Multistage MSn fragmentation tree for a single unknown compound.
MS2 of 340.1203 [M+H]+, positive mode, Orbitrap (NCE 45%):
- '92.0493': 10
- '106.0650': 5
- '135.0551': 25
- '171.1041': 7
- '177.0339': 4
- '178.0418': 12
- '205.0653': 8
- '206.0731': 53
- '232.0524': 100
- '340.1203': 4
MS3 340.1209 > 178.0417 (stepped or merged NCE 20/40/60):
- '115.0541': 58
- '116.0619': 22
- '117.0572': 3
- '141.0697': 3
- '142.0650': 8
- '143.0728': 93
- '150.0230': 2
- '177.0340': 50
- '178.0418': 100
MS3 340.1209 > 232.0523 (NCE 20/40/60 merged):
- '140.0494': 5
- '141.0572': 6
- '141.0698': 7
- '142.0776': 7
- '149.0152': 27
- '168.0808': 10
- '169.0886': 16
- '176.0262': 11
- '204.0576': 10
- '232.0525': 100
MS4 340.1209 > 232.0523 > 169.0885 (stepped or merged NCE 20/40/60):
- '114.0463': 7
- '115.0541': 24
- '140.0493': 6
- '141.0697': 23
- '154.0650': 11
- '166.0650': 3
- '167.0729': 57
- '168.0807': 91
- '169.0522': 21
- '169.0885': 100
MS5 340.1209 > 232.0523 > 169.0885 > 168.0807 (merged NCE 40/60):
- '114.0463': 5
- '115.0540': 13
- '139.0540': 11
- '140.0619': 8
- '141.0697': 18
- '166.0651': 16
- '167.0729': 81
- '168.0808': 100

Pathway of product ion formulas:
C19H19ClN3O+ -(C9H10N2O)-> C10H9ClN+
C19H19ClN3O+ -(C6H8N2)-> C13H11ClNO+ -(CClO)-> C12H11N+ -(H)-> C12H10N+
{"formula": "C19H18ClN3O", "smiles": "CCn1cc(-c2ccc(Cl)cc2)cc1C(=O)NCc1cccnc1", "name": "4-(4-CHLOROPHENYL)-1-ETHYL-N-[(PYRIDIN-3-YL)METHYL]-1H-PYRROLE-2-CARBOXAMIDE"}
